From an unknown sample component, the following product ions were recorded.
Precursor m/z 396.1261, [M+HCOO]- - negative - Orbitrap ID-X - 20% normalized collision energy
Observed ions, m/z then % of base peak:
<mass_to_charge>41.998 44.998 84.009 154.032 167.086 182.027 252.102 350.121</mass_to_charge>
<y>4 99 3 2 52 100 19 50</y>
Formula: C21H21NO2S
Smiles: OC(CNC(=O)C(c1ccccc1)c1ccccc1)c1sccc1C
